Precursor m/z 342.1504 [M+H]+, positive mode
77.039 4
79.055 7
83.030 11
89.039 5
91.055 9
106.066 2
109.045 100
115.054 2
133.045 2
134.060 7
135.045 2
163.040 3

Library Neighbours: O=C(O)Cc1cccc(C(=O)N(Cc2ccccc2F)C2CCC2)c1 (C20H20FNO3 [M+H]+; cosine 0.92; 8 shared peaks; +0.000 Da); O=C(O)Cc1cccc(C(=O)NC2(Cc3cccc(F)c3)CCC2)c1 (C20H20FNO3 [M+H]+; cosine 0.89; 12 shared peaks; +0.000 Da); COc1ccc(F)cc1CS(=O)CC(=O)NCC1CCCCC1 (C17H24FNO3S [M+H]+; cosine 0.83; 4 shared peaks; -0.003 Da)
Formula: C20H20FNO3
Fragments: 134.060 C8H8NO+, 109.045 C7H6F+, 91.055 C7H7+, 89.039 C7H5+, 77.039 C6H5+
Groups: carboxylic acid, amide, benzene ring, aryl fluoride
Name: 2-[3-({[1-(4-fluorophenyl)cyclobutyl]methyl}carbamoyl)phenyl]acetic acid
Smiles: O=C(O)Cc1cccc(C(=O)NCC2(c3ccc(F)cc3)CCC2)c1
Instrument: Bruker timsTOF Pro 2
Collision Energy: 60 eV
Ccs: 181.7
